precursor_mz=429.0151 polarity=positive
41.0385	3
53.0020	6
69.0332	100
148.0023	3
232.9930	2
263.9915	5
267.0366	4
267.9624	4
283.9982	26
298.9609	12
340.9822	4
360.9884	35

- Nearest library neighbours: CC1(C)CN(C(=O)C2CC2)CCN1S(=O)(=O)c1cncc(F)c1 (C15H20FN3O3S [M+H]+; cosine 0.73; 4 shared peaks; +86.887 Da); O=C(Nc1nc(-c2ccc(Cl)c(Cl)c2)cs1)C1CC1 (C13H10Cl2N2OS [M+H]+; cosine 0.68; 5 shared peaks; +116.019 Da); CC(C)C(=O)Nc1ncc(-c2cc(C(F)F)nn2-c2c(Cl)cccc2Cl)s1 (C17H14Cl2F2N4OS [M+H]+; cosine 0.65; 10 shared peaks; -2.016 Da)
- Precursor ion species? [M+H]+
- Which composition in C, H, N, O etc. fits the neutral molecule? C17H12Cl2F2N4OS
- What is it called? BMS-3
- Proposed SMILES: O=C(Nc1ncc(-c2cc(C(F)F)nn2-c2c(Cl)cccc2Cl)s1)C1CC1
- Instrument: Orbitrap ID-X
- Which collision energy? 60% (normalized)
